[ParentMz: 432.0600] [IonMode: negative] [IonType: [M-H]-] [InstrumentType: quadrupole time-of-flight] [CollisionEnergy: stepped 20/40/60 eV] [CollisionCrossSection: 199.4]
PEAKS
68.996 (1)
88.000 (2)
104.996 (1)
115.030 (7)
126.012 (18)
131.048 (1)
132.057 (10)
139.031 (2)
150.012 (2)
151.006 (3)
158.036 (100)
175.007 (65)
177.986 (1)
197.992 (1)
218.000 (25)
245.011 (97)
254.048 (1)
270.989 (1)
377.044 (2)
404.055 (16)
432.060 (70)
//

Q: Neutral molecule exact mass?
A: 433.0666
Q: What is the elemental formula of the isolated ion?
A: C18H10ClF3N7O-
Q: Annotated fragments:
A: 245.011 C10H5ClF3N2-, 175.007 C9H4ClN2-
Q: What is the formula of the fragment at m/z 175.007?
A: C9H4ClN2-
Q: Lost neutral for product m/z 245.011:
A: C8H5N5O
Q: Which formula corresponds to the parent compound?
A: C18H11ClF3N7O
Q: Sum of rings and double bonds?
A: 15
Q: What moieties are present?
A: amide, benzene ring, pyrazole, trifluoromethyl, aryl chloride
Q: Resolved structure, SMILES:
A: O=C(Nc1cccc(-n2cnnn2)c1)c1cnn(-c2ccc(Cl)cc2)c1C(F)(F)F
